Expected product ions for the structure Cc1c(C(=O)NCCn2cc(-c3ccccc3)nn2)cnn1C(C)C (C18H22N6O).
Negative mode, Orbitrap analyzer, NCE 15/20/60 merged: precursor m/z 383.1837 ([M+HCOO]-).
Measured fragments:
ABUNDANT (30-100%)	44.9975; 144.0557 [C8H6N3-]; 337.1774 [C18H21N6O-]
LESS ABUNDANT (5-30%)	116.0496; 117.0449 [C7H5N2-]
LOW ABUNDANCE (0-5%)	89.0388; 217.1085 [C11H13N4O-]
